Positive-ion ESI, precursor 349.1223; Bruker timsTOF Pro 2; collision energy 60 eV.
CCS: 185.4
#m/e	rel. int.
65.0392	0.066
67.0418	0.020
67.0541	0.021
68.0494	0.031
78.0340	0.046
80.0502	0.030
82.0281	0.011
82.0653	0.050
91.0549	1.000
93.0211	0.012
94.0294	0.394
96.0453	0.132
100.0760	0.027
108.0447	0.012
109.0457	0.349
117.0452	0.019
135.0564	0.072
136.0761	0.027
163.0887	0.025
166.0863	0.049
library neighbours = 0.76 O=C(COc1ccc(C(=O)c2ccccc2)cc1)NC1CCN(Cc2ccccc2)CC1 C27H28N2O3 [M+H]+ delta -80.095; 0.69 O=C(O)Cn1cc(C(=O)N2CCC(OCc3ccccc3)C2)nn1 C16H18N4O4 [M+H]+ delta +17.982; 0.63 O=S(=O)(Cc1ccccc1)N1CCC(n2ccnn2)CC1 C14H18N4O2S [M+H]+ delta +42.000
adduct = [M+H]+
candidate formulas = C17H18ClFN4O (-0.8 ppm), C17H20N2O4S (+1.9 ppm), C19H22Cl2N2 (-2.8 ppm), C9H16F4N6O4 (-5.4 ppm); 91 CHNOPSFCl formulas within 10 ppm
formula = C17H20N2O4S
groups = amide, alcohol, benzene ring, pyrrolidine
smiles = Cc1ccc(S(=O)(=O)n2ccc(C(=O)N3CCC(CO)C3)c2)cc1
name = {1-[1-(4-methylbenzenesulfonyl)-1H-pyrrole-3-carbonyl]pyrrolidin-3-yl}methanol
